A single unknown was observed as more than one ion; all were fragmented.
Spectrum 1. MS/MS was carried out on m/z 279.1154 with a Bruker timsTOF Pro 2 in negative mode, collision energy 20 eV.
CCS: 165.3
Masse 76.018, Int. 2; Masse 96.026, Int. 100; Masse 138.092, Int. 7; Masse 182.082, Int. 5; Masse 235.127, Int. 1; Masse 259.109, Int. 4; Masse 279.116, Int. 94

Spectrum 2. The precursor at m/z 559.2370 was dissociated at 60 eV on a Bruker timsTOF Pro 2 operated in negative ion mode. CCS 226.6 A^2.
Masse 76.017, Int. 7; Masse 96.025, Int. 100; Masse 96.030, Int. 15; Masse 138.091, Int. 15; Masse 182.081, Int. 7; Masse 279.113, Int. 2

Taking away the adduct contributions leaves 280.1227 from 279.1154 as [M-H]-, 280.1221 from 559.2370 as [2M-H]-.
{"formula": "C14H17FN2O3", "fragments": "from the [2M-H]- precursor, 182.081 C9H12NO3-; 138.091 C8H12NO-; 96.025 C5H3FN-", "smiles": "O=C(O)CC1CCCN(C(=O)c2ccncc2F)CC1"}
